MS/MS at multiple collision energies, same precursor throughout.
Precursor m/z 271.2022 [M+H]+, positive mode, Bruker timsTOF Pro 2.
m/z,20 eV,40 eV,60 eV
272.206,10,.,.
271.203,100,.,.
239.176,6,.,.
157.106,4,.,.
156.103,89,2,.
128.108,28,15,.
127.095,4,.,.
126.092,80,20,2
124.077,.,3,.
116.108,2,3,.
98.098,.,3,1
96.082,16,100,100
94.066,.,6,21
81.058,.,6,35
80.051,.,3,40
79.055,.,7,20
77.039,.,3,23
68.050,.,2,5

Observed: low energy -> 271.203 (C14H27N2O3+) base peak; high energy -> 96.082 (C6H10N+) base peak.
fragments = 156.103 C8H14NO2+, 128.108 C7H14NO+, 126.092 C7H12NO+, 96.082 C6H10N+, 94.066 C6H8N+, 81.058 C5H7N+, 80.051 C5H6N+, 79.055 C6H7+
formula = C14H26N2O3
smiles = COCCC1(C(=O)N2CCOC(C)(C)C2)CCNC1
